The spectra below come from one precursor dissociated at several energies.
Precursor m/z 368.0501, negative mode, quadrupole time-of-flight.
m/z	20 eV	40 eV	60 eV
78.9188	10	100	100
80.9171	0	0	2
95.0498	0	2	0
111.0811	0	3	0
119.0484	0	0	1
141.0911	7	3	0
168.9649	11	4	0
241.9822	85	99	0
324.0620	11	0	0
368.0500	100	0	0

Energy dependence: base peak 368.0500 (C16H19BrNO4-) at low CE -> 78.9188 (Br-) at high CE.
{"adduct": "[M-H]-", "fragments": "324.0620 C15H19BrNO2-; 241.9822 C9H9BrNO2-; 168.9649 C7H6Br-; 78.9188 Br-", "formula": "C16H20BrNO4", "name": "2-{N-[(3-bromophenyl)methyl]-2-(oxan-4-yl)acetamido}acetic acid", "smiles": "O=C(O)CN(Cc1cccc(Br)c1)C(=O)CC1CCOCC1"}
